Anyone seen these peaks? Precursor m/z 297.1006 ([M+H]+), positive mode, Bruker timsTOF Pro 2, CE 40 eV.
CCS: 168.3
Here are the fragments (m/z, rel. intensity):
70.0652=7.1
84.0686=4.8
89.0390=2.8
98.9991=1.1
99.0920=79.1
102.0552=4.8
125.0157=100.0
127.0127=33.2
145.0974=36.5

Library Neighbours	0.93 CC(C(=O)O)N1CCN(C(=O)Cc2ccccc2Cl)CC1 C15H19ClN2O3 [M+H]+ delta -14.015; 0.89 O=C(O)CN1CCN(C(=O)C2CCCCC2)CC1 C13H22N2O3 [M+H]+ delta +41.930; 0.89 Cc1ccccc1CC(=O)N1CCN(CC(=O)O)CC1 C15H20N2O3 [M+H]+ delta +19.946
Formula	C14H17ClN2O3
Groups	carboxylic acid; amide; tertiary amine; benzene ring; piperazine; aryl chloride
Smiles	O=C(O)CN1CCN(C(=O)Cc2ccccc2Cl)CC1
